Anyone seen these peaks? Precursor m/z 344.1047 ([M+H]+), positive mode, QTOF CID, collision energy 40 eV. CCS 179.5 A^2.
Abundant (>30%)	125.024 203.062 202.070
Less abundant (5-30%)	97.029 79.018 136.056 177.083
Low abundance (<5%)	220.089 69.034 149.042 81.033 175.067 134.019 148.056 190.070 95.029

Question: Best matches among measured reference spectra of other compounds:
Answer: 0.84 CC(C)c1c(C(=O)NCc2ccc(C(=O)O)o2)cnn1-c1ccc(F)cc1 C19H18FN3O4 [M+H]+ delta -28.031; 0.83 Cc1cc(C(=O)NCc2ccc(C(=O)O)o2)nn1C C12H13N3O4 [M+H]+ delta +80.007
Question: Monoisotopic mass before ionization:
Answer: 343.0968
Question: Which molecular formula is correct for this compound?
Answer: C17H14FN3O4
Question: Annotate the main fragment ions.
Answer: 203.062 C11H8FN2O+; 177.083 C10H10FN2+; 125.024 C6H5O3+; 97.029 C5H5O2+; 79.018 C5H3O+
Question: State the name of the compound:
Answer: 5-({[1-(4-fluorophenyl)-5-methyl-1H-pyrazol-4-yl]formamido}methyl)furan-2-carboxylic acid
Question: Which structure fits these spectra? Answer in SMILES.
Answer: Cc1c(C(=O)NCc2ccc(C(=O)O)o2)cnn1-c1ccc(F)cc1
